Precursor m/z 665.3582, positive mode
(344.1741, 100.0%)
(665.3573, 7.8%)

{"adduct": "[2M+Na]+", "neutral_mass": "321.1841", "formula": "C20H23N3O", "fragments": "344.1741 C20H23N3NaO+", "instrument": "Bruker timsTOF Pro 2", "collision_energy": "20/40/60 eV combined", "ccs": "259.4"}
